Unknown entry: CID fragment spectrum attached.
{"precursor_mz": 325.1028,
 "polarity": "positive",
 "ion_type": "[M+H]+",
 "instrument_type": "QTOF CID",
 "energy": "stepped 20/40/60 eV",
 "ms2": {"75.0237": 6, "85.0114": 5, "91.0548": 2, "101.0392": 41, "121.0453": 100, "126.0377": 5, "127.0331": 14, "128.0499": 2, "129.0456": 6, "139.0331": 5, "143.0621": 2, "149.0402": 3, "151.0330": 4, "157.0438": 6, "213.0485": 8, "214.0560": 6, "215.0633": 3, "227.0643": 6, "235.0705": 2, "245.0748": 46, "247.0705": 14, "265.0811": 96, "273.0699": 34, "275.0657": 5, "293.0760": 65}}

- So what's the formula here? C15H17FN2O3S
- Annotated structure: COC(C)(C(=O)Nc1nc(CCO)cs1)c1ccccc1F
